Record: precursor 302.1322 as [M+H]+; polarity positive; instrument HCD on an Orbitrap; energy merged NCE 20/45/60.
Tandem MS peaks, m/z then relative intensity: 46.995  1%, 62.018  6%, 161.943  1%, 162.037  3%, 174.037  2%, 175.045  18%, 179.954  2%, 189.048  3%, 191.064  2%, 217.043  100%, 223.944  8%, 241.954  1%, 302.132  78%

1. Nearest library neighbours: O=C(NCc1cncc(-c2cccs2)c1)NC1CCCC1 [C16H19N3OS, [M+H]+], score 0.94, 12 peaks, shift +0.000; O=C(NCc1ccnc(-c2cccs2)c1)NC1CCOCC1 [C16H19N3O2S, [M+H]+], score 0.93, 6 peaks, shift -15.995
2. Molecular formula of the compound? C16H19N3OS
3. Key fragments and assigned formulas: 217.043 C11H9N2OS+, 175.045 C10H9NS+, 162.037 C9H8NS+
4. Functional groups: urea; pyridine; thiophene
5. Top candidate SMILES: O=C(NCc1ccnc(-c2ccsc2)c1)NC1CCCC1
